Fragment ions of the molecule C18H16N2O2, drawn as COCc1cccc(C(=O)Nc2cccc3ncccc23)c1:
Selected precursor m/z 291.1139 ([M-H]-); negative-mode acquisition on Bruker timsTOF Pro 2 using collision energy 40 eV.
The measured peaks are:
strong (>30%): 169.0386 260.0937
medium (5-30%): 121.0672 [C8H9O-] 144.0447 [C9H6NO-] 230.0829 231.0945 [C16H11N2-] 241.0794 [C17H9N2-] 243.0939 [C17H11N2-] 273.1066 [C18H13N2O-] 291.1166 [C18H15N2O2-]
weak (<5%): 258.0774 261.1070 [C17H13N2O-] 272.0991
CCS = 173.6
